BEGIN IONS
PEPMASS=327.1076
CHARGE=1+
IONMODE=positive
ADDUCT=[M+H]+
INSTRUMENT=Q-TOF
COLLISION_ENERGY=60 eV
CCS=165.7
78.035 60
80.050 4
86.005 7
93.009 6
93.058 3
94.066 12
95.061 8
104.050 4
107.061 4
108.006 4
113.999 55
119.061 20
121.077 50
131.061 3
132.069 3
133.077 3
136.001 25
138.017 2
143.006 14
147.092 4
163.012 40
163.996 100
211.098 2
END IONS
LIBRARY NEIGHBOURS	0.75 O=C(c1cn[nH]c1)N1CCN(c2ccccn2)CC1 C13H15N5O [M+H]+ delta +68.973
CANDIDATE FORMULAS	C10H19ClN4O6 (+3.1 ppm), C16H14N4O4 (-3.6 ppm), C14H13F3N4O2 (+3.9 ppm), C19H16ClFN2 (+5.3 ppm), C11H19F5O3S (+8.6 ppm); 65 CHNOPSFCl formulas within 10 ppm
FORMULA	C14H13F3N4O2
FRAGMENTS	163.996 C5HF3NO2+, 163.012 C5H2F3N2O+, 136.001 C4HF3NO+, 131.061 C8H7N2+, 108.006 C3HF3N+, 107.061 C6H7N2+, 95.061 C5H7N2+, 93.009 C4HN2O+
GROUPS	amide, pyridine, piperazine, trifluoromethyl
SMILES	O=C(c1ncoc1C(F)(F)F)N1CCN(c2ccccn2)CC1
